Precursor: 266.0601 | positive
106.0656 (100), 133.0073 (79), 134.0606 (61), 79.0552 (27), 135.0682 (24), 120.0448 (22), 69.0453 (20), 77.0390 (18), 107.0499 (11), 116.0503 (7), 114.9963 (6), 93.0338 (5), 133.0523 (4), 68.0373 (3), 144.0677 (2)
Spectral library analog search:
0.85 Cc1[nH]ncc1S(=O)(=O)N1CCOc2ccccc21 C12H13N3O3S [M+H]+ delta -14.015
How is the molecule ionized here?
[M+H]+
What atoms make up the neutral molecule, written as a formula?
C11H11N3O3S
Product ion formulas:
135.0682 C8H9NO+; 134.0606 C8H8NO+; 133.0073 C3H5N2O2S+; 106.0656 C7H8N+; 79.0552 C6H7+
Any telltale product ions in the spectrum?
77.0390 = phenyl
SMILES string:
O=S(=O)(c1cn[nH]c1)N1CCOc2ccccc21
MS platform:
Bruker timsTOF Pro 2
Energy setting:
40 eV
CCS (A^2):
158.6
